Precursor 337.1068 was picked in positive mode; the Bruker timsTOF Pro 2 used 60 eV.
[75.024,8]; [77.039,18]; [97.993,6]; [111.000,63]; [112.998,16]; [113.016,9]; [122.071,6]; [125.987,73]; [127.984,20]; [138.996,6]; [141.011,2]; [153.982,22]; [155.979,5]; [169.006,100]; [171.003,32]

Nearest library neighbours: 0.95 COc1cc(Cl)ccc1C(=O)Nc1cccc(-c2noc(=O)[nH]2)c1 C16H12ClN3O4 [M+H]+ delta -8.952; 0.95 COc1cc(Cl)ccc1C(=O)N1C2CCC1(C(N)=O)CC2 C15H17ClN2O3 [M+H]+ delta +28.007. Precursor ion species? [M+H]+. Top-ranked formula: C15H17ClN4O3. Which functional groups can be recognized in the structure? amide, methoxy, benzene ring, aryl chloride. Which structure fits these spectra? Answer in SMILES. COc1cc(Cl)ccc1C(=O)NCC1CCOC1c1ncn[nH]1.
